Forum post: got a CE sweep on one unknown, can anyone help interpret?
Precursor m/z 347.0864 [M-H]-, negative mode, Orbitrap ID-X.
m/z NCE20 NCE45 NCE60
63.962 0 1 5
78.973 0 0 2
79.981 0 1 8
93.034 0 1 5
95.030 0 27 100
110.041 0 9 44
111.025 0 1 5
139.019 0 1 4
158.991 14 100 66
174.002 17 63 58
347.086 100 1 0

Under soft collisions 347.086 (C17H16FN2O3S-) leads; under hard collisions 95.030 (C6H4F-) leads.
FRAGMENTS	95.030 C6H4F-
FORMULA	C17H17FN2O3S
SMILES	O=C1CCC(NS(=O)(=O)c2ccc(F)cc2)C(c2ccccc2)N1
